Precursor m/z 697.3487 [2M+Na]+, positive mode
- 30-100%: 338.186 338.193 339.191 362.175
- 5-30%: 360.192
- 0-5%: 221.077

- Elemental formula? C17H24FN3O3
- Instrument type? Bruker timsTOF Pro 2
- CE: 20/40/60 eV combined
- CCS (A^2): 252.3
